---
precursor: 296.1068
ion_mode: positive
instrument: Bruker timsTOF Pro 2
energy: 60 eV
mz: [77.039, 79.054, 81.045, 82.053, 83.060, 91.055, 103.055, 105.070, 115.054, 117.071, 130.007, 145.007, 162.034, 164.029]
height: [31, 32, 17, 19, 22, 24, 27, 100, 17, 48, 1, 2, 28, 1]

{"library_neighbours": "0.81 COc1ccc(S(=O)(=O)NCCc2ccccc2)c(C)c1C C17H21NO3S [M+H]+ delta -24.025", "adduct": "[M+H]+", "formula": "C13H17N3O3S", "smiles": "Cn1cnc(S(=O)(=O)NCc2ccc(CCO)cc2)c1"}
